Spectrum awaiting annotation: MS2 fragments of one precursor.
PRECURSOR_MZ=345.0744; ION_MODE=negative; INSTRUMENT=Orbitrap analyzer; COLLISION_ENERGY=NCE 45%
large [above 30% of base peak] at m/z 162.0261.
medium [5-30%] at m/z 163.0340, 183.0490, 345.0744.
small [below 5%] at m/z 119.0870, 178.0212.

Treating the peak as [M-H]- leaves a neutral of 345.0744 + 1.0073 = 346.0817 Da.
The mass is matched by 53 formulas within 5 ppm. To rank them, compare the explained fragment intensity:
C14H19FN2O3S2 -1.3 ppm, 100%
C12H13F3N6OS -2.0 ppm, 100%
C17H18N2O2S2 +2.0 ppm, 100%
C9H11F5N6O3 +1.1 ppm, 97%
C15H12F2N6S +1.3 ppm, 97%
Candidate C17H18N2O2S2 preferred (+2.0 ppm, RDBE 10); candidates such as C14H19FN2O3S2 achieve the same coverage only with more heteroatom kinds.
Assign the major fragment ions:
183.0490 C9H11O2S-, loss of C8H6N2S
163.0340 C8H7N2S-, loss of C9H10O2S
162.0261 C8H6N2S-, loss of C9H11O2S
All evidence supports C17H18N2O2S2 with the connectivity Cc1cc(C)c(S(=O)(=O)Nc2nc3c(C)cccc3s2)c(C)c1.
